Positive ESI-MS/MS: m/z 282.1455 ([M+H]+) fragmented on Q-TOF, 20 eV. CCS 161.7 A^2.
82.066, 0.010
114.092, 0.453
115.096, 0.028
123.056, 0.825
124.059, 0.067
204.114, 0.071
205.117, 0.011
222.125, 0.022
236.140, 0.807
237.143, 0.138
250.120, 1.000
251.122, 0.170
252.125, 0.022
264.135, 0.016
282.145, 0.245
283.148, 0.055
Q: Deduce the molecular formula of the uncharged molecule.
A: C13H19N3O4
Q: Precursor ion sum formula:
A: C13H20N3O4+
Q: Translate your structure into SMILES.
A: COCC1(C(=O)O)CCCN1C(=O)c1cc(C)n(C)n1
